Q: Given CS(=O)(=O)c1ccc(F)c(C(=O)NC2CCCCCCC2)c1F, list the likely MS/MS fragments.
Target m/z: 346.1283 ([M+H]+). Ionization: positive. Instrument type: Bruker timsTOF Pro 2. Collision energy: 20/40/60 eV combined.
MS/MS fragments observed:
69.070:13 (C5H9+)
111.118:9 (C8H15+)
112.013:4 (C6H2F2+)
140.008:25 (C7H2F2O+)
157.034:11
218.009:2 (C8H6F2NO2S+)
218.993:49 (C8H5F2O3S+)
220.990:3
236.019:100 (C8H8F2NO3S+)
238.016:6
346.128:29 (C16H22F2NO3S+)
Ion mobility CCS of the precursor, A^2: 182.1
